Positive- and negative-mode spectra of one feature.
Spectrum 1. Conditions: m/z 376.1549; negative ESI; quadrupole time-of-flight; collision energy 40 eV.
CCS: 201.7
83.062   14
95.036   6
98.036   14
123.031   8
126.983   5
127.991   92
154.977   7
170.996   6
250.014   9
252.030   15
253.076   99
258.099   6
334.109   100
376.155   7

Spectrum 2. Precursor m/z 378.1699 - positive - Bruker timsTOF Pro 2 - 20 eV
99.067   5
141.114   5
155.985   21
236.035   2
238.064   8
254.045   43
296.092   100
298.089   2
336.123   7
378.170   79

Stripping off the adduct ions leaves 377.1622 from 376.1549 as [M-H]-; 377.1626 from 378.1699 as [M+H]+.
- Molecular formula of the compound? C18H24ClN5O2
- What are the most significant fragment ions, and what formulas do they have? from the [M-H]- precursor, 334.109 C15H17ClN5O2-, 253.076 C12H14ClN2O2-, 252.030 C9H7ClN5O2-, 250.014 C9H5ClN5O2-, 127.991 C5H3ClNO-
- Which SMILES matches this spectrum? CC(C)n1cnnc1CNC(=O)c1cnc(OC2CCCCC2)c(Cl)c1
- What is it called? 5-chloro-6-(cyclohexyloxy)-N-{[4-(propan-2-yl)-4H-1,2,4-triazol-3-yl]methyl}pyridine-3-carboxamide
